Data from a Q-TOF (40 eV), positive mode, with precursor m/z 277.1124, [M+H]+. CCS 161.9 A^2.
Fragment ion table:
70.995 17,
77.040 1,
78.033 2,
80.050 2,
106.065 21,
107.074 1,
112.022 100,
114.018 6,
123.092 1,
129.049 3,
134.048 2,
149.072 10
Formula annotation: C13H16N4OS. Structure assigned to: 3-[(2-methyl-1,3-thiazol-4-yl)methyl]-1-[1-(pyridin-3-yl)ethyl]urea. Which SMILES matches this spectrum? Cc1nc(CNC(=O)NC(C)c2cccnc2)cs1.
